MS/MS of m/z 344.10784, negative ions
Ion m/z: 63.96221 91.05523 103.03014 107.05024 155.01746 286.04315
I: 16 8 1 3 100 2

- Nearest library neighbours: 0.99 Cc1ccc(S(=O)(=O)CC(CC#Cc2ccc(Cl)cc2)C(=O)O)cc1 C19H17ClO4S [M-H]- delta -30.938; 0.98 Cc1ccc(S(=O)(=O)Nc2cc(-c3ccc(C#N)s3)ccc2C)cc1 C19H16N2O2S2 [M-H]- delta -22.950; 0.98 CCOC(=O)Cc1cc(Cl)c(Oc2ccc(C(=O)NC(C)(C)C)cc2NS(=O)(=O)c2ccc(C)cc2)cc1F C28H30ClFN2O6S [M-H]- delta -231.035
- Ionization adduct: [M-H]-
- what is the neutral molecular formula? C17H19N3O3S
- Which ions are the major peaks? 155.01746 C7H7O2S-, 91.05523 C7H7-, 63.96221 O2S-
- Compound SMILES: Cc1ccc(S(=O)(=O)Nc2ccc3onc(CN(C)C)c3c2)cc1
- Instrument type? Orbitrap ID-X
- Which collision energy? 60% (normalized)
